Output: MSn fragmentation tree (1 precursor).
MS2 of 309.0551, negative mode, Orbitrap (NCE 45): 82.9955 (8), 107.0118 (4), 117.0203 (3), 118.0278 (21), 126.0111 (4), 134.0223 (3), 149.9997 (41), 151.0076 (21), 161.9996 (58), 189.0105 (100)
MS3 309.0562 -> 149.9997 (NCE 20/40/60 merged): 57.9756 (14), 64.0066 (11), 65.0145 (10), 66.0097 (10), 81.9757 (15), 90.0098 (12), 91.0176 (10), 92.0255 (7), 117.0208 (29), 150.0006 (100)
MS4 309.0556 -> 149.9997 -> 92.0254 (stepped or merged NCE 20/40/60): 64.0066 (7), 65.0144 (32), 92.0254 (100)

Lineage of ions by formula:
C14H9N6OS- -(C9H7N2O)-> C5H2N4S-
Question: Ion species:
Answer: [M-H]-
Question: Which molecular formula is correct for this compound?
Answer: C14H10N6OS
Question: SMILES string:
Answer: c1ccc(-c2nnc(CSc3ncnc4nc[nH]c34)o2)cc1
